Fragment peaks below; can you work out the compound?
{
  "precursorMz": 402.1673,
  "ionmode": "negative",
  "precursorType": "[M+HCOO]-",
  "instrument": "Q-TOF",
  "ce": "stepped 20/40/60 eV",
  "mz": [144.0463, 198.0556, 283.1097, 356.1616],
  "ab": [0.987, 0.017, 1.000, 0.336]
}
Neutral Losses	CH2O2 (formic acid from the adduct) to 356.1616
Formula	C19H23N3O4
Rdbe	10
Groups	amide; alcohol; benzene ring; pyridine; piperidine
Smiles	CNC(=O)CC1(O)CCCN(C(=O)Cn2ccc3ccccc3c2=O)C1
